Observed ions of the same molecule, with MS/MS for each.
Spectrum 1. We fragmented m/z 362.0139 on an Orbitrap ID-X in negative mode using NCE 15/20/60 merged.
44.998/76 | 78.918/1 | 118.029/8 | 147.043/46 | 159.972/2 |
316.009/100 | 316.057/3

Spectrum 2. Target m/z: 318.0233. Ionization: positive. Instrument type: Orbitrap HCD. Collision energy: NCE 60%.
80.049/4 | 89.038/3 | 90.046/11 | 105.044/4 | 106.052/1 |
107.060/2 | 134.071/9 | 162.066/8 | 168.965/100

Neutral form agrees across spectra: 317.0157 from 362.0139 as [M+HCOO]-; 317.0160 from 318.0233 as [M+H]+.
Which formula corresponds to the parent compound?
C14H12BrN3O
Which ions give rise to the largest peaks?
from the [M+HCOO]- precursor, 147.043 C7H5N3O-; 118.029 C7H4NO-
Proposed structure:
Brc1ccc(CNc2cc(-c3ccco3)[nH]n2)cc1
